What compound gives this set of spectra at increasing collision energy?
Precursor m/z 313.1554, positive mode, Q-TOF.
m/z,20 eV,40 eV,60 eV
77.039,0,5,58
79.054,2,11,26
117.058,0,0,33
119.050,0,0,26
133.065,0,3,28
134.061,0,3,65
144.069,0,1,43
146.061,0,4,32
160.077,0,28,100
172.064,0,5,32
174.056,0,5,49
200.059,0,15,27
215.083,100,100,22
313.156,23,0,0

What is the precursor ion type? [M+H]+
Formula: C18H20N2O3
Assigned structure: COc1cccc(-c2nc(C(=O)OC3(C4CC4)CC3)c(C)[nH]2)c1
